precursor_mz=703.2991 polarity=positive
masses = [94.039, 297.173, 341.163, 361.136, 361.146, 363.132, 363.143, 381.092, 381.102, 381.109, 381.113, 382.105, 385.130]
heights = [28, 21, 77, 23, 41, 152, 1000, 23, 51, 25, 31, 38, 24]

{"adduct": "[2M+Na]+", "neutral_mass": "340.1535", "formula": "C18H20N4O3", "fragments": "363.143 C18H20N4NaO3+", "smiles": "O=C(O)C1CC2CCCCC2N1C(=O)c1ccc(-n2cncn2)cc1", "name": "1-[4-(1H-1,2,4-triazol-1-yl)benzoyl]-octahydro-1H-indole-2-carboxylic acid", "instrument": "Bruker timsTOF Pro 2", "collision_energy": "stepped 20/40/60 eV", "ccs": "269.1"}
